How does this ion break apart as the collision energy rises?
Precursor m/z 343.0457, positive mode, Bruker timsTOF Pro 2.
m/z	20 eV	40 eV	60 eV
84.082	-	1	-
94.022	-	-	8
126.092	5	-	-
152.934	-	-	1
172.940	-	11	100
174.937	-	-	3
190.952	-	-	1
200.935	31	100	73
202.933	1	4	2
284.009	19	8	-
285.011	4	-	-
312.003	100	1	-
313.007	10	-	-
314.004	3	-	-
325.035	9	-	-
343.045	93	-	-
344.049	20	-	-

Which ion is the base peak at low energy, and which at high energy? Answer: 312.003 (C13H12BrFNO2+) and 172.940 (C6H3BrF+), respectively.
ADDUCT: [M+H]+
FRAGMENTS: 312.003 C13H12BrFNO2+; 284.009 C12H12BrFNO+; 200.935 C7H3BrFO+; 172.940 C6H3BrF+
FORMULA: C14H16BrFN2O2
SMILES: CNC(=O)C1CCCN(C(=O)c2cc(F)cc(Br)c2)C1
